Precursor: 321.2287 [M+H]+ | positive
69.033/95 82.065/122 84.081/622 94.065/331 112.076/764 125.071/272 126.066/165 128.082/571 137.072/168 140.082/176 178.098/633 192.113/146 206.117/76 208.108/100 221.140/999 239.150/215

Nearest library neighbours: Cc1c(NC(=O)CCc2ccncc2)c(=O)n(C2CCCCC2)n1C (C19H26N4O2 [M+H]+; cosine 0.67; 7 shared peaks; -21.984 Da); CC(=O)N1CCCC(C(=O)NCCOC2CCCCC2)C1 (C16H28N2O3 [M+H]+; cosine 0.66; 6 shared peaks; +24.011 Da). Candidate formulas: C17H28N4O2 (+0.6 ppm), C17H36OS2 (+2.1 ppm), C10H25FN10O (+5.4 ppm), C15H27F3N4 (+8.3 ppm), C14H32N4O2S (-9.9 ppm); 13 CHNOPSFCl formulas within 10 ppm. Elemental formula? C17H28N4O2. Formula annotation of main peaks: 221.140 C11H17N4O+; 178.098 C9H12N3O+; 112.076 C6H10NO+. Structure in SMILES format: Cc1c(NC(=O)C2CCN(C)C2)c(=O)n(C2CCCCC2)n1C. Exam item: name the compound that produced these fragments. N-(2-cyclohexyl-1,5-dimethyl-3-oxo-2,3-dihydro-1H-pyrazol-4-yl)-1-methylpyrrolidine-3-carboxamide. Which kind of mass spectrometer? Bruker timsTOF Pro 2. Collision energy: 40 eV. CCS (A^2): 180.2.
